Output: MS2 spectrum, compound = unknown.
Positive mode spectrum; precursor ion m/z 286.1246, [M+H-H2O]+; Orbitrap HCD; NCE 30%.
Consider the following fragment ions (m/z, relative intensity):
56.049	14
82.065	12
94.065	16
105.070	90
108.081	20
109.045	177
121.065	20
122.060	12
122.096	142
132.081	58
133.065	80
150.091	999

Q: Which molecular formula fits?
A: C17H18FNO3
Q: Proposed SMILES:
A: O=C(Cc1ccc(F)cc1)NCC(O)(c1ccco1)C1CC1
